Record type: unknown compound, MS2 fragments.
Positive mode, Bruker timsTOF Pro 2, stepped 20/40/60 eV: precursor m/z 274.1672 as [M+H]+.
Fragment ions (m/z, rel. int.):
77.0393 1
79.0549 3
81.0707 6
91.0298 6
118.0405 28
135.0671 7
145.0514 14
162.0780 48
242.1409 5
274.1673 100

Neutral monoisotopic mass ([M+H]+): 274.1672 - 1.0073 = 273.1599 Da
Within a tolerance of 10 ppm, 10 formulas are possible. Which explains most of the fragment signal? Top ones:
C12H24N3O2P -2.5 ppm, 72%
C13H24ClN3O -3.2 ppm, 71%
C14H19N5O +3.5 ppm, 100%
C13H23NO5 +8.4 ppm, 71%
Given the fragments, C14H19N5O is the most plausible formula (+3.5 ppm; RDBE 8).
Annotated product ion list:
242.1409 C13H16N5+, loss of methanol (CH4O)
162.0780 C7H8N5+, loss of C7H12O
145.0514 C7H5N4+, loss of C7H15NO
81.0707 C6H9+, loss of C8H11N5O
79.0549 C6H7+, loss of C8H13N5O
The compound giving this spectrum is N4-(4-methoxycyclohexyl)pyrido[2,3-d]pyrimidine-4,7-diamine, C14H19N5O, SMILES COC1CCC(Nc2ncnc3nc(N)ccc23)CC1.
